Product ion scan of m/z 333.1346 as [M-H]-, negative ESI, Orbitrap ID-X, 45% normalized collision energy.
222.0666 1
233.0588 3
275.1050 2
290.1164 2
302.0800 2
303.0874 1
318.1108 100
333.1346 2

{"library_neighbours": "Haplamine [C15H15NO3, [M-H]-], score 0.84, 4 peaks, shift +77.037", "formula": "C19H18N4O2", "class": "Benzimidazoles / Phenylbenzimidazoles", "groups": "lactam; methoxy; benzene ring; imidazole", "name": "pimobendan", "smiles": "COc1ccc(-c2nc3ccc(C4=NNC(=O)CC4C)cc3[nH]2)cc1"}
